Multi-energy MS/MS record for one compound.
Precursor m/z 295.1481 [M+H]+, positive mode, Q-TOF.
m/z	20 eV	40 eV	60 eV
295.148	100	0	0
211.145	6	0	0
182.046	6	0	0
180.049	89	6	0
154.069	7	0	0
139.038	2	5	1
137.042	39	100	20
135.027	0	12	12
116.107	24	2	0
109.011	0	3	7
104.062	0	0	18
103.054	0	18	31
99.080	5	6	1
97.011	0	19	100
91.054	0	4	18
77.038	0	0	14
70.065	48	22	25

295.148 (C15H23N2O2S+) dominates at low energy and 97.011 (C5H5S+) at high energy.
What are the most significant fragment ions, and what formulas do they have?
180.049 C9H10NOS+, 137.042 C8H9S+, 135.027 C8H7S+, 116.107 C6H14NO+, 97.011 C5H5S+, 70.065 C4H8N+
Which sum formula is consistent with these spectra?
C15H22N2O2S
Identify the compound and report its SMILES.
CC(NC(=O)N1CCCC1c1cccs1)C1CCCO1
Compound:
N-[1-(oxolan-2-yl)ethyl]-2-(thiophen-2-yl)pyrrolidine-1-carboxamide
